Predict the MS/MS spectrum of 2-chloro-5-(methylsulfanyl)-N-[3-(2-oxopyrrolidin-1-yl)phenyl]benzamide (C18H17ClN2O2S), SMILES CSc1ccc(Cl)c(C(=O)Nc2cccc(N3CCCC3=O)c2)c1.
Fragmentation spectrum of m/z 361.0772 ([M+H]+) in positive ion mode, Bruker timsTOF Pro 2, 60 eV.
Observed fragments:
strong (>30%): 121.0117 [C7H5S+] 122.0193 [C7H6S+] 156.9883 [C7H6ClS+] 184.9830 [C8H6ClOS+]
medium (5-30%): 77.0389 [C6H5+] 104.0504 [C7H6N+] 113.0161 117.0584 [C8H7N+] 132.0452 [C8H6NO+] 141.9645 [C6H3ClS+] 160.0770 [C10H10NO+]
weak (<5%): 115.0549 [C9H7+]
Collision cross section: 186.6
